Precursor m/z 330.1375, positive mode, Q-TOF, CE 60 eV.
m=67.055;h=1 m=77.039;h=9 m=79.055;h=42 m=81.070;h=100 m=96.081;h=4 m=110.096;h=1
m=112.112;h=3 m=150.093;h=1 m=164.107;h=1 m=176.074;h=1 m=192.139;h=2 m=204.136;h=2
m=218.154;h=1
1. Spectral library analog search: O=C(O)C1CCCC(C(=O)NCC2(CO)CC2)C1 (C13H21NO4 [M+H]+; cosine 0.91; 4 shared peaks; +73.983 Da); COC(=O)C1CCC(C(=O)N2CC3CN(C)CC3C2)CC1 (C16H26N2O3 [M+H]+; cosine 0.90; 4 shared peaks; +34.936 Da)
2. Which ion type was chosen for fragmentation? [M+H]+
3. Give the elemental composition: C15H23NO5S
4. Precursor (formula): C15H24NO5S+
5. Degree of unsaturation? 5
6. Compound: 4-[(1,1-dioxo-1lambda6-thiolan-3-yl)(prop-2-en-1-yl)carbamoyl]cyclohexane-1-carboxylic acid
7. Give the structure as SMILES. C1(N(CC=C)C(=O)C2CCC(C(=O)O)CC2)CCS(=O)(=O)C1
